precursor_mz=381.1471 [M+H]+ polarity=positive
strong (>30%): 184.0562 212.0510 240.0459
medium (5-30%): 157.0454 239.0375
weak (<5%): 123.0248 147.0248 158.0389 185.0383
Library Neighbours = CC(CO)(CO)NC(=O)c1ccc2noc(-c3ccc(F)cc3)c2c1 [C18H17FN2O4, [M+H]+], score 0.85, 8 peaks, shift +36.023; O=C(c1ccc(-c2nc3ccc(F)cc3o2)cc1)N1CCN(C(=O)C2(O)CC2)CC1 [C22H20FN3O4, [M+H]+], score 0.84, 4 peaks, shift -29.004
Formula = C19H17FN6O2
Rdbe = 14
Smiles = CCCC(NC(=O)c1ccc2noc(-c3ccc(F)cc3)c2c1)c1nnn[nH]1
Instrument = Bruker timsTOF Pro 2
Collision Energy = 40 eV
Ccs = 196.2
